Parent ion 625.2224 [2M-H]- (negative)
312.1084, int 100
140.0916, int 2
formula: C13H14F3N5O
instrument: Bruker timsTOF Pro 2
collision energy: 20 eV
ccs: 239.9
